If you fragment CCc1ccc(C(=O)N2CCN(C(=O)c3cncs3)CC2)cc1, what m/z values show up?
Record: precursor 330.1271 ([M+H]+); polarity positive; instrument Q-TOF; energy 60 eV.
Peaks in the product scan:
77.039	75	C6H5+
79.055	92	C6H7+
83.991	21	C3H2NS+
103.055	73	C8H7+
105.070	100	C8H9+
111.986	19	C4H2NOS+
123.080	2
133.065	65	C9H9O+
